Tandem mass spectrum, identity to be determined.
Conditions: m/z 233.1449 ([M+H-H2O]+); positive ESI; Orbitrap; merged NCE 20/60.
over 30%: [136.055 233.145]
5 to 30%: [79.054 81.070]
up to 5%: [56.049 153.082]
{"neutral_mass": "250.1481", "formula": "C14H19FN2O", "rdbe": "6", "groups": "amide; primary amine; benzene ring; aryl fluoride", "smiles": "c1(C(=O)NC2CCCC2CN)cc(C)cc(F)c1"}
